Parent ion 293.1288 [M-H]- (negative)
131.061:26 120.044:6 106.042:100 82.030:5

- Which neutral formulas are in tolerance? C10H19F5N2O2 (-2.0 ppm), C18H18N2O2 (-2.6 ppm), C9H20FN6O2P (-2.9 ppm), C11H18N8S (-4.9 ppm), C16H23O3P (-8.2 ppm); 24 CHNOPSFCl formulas within 10 ppm
- Formula: C18H18N2O2
- What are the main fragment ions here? 120.044 C7H6NO-; 106.042 C7H6O-; 82.030 C4H4NO-
- Predicted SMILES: Cc1coc(-c2cc(NCc3cccc(O)c3)ccc2C)n1
- Instrument: Bruker timsTOF Pro 2
- Collision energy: 60 eV
- CCS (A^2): 186.4
